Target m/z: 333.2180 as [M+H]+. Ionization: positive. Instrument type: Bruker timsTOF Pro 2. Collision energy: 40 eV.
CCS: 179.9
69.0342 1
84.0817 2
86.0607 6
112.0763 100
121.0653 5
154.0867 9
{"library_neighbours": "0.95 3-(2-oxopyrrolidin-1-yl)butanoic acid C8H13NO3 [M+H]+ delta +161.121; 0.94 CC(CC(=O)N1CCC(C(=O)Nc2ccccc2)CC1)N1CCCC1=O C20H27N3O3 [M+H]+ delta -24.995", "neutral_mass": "332.2100", "formula": "C19H28N2O3", "name": "3-(2-oxopyrrolidin-1-yl)-N-{2-[4-(propan-2-yloxy)phenyl]ethyl}butanamide", "smiles": "CC(C)Oc1ccc(CCNC(=O)CC(C)N2CCCC2=O)cc1"}
